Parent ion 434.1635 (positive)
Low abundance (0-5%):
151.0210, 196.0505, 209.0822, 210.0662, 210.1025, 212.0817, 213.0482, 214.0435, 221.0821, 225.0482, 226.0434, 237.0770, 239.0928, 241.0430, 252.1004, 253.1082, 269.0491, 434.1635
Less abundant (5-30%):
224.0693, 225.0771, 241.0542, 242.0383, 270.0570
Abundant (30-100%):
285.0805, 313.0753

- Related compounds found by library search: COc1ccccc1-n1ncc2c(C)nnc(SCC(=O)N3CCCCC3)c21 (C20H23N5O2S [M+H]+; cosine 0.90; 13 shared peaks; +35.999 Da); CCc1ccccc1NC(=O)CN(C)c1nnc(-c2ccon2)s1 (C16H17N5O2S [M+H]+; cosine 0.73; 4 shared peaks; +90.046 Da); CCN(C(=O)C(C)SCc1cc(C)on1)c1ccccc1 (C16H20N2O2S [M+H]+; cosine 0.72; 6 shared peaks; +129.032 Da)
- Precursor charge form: [M+H]+
- What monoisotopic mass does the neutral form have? 433.1572
- What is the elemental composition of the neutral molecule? C23H23N5O2S
- Which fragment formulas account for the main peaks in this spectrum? 313.0753 C15H13N4O2S+, 285.0805 C14H13N4OS+, 242.0383 C12H8N3OS+, 241.0542 C12H9N4S+, 237.0770 C13H9N4O+, 225.0771 C12H9N4O+, 221.0821 C13H9N4+, 209.0822 C12H9N4+
- What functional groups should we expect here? amide; methoxy; thioether; benzene ring; pyrazole
- Structure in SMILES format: COc1ccccc1-n1ncc2c(C)nnc(SCC(=O)Nc3cccc(C)c3C)c21
- MS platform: Orbitrap ID-X, MSn scans merged into one pseudo-MS2
- Which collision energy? NCE 20/30/40/60 merged
